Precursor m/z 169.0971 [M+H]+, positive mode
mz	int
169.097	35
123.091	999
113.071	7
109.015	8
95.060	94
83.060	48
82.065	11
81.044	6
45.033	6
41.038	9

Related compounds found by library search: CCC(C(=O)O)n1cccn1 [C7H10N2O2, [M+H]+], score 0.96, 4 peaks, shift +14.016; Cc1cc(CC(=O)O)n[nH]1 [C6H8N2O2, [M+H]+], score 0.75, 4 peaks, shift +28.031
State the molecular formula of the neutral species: C8H12N2O2
Substructures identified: carboxylic acid, pyrazole
Top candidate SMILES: CCC(C(=O)O)n1nccc1C
Instrument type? Orbitrap ID-X
Collision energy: NCE 30%
